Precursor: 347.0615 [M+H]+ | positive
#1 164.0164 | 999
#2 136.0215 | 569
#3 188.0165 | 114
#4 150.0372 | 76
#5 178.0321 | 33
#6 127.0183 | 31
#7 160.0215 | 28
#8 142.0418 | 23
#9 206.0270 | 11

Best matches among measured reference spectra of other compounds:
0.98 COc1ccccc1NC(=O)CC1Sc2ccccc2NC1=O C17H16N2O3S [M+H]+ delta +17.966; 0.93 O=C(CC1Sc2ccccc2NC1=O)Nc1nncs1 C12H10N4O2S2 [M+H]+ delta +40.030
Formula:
C17H15ClN2O2S
Fragment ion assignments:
188.0165 C10H6NOS+; 164.0164 C8H6NOS+; 136.0215 C7H6NS+
Structure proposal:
CN(C(=O)CC1Sc2ccccc2NC1=O)c1ccc(Cl)cc1
Instrument:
Orbitrap ID-X
Energy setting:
NCE 60%
